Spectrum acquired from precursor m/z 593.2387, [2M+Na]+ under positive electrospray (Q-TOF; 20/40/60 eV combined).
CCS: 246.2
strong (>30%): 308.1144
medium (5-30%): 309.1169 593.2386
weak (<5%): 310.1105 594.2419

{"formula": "C13H20ClN3O2"}
